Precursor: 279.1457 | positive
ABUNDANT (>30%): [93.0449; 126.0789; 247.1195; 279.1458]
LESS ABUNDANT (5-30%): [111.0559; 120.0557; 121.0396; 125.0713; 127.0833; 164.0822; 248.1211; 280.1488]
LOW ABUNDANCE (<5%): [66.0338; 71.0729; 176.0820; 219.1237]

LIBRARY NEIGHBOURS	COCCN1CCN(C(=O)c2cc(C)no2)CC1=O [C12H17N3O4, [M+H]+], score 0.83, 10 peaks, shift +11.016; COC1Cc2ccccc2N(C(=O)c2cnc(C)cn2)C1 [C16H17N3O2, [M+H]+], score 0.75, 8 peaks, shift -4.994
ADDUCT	[M+H]+
FORMULA	C13H18N4O3
FRAGMENTS	247.1195 C12H15N4O2+, 126.0789 C6H10N2O+, 93.0449 C5H5N2+
SMILES	COCCN1CCN(C(=O)c2cnc(C)cn2)CC1=O
NAME	1-(2-methoxyethyl)-4-(5-methylpyrazine-2-carbonyl)piperazin-2-one
INSTRUMENT	Bruker timsTOF Pro 2
COLLISION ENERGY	20/40/60 eV combined
CCS	166.0
